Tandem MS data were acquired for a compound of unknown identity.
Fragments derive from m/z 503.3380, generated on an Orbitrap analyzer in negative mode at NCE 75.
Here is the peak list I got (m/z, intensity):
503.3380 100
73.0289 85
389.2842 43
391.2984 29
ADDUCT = [M-H]-
FORMULA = C30H48O6
SMILES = CC1(C)CCC2(C(=O)O)CCC3(C)C(=CCC4C5(C)CC(O)C(O)C(C)(CO)C5C(O)CC43C)C2C1
NAME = Terminolic acid
